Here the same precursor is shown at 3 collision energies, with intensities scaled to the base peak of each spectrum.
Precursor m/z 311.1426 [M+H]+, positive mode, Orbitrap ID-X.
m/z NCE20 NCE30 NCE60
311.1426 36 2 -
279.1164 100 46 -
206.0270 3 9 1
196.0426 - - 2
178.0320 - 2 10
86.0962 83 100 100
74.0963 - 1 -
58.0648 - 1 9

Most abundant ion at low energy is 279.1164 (C14H19N2O2S+); at high energy it is 86.0962 (C5H12N+).
{"fragments": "279.1164 C14H19N2O2S+, 86.0962 C5H12N+", "formula": "C15H22N2O3S", "smiles": "c12c(sc(NC(=O)CN(CC)CC)c1C(=O)OC)CCC2"}
